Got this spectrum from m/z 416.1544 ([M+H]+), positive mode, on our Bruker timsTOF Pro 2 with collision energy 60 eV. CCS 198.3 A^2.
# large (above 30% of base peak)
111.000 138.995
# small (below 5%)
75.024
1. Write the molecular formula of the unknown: C22H23ClFN3O2
2. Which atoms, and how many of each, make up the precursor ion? C22H24ClFN3O2+
3. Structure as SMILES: O=C(NC1CC1c1cccc(F)c1)N1CCCN(C(=O)c2ccc(Cl)cc2)CC1
